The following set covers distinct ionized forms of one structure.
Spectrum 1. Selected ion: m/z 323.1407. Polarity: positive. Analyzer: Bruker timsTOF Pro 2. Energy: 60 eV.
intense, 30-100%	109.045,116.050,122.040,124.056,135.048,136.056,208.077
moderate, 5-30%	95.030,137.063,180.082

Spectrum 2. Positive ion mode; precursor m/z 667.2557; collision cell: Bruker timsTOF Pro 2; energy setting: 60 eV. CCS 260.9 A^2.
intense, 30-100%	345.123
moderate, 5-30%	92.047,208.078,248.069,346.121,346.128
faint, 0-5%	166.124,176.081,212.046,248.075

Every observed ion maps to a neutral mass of 322.1334 from 323.1407 as [M+H]+; 322.1332 from 667.2557 as [2M+Na]+.
1. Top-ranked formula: C16H19FN2O4
2. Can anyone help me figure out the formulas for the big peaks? from the [2M+Na]+ precursor, 345.123 C16H19FN2NaO4+; 248.069 C14H11NNaO2+; 92.047 C4H7NNa+
3. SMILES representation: O=C(O)C1CCCN1C(=O)c1ccc(N2CCOCC2)c(F)c1
